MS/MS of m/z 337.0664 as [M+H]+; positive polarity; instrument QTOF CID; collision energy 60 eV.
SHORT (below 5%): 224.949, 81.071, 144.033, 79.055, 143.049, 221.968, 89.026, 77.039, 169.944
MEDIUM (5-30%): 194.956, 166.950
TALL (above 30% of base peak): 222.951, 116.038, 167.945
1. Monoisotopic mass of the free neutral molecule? 336.0586
2. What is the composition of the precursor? C14H18BrN4O+
3. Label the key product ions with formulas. 222.951 C8H4BrN2O+, 194.956 C7H4BrN2+, 116.038 C7H4N2+
4. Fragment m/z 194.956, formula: C7H4BrN2+
5. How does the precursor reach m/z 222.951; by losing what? C6H14N2
6. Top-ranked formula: C14H17BrN4O
7. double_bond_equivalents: 8
8. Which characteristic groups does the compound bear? amide; primary amine; benzene ring; pyrazole; aryl bromide
9. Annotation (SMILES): NCC1CCCC1NC(=O)c1n[nH]c2ccc(Br)cc12
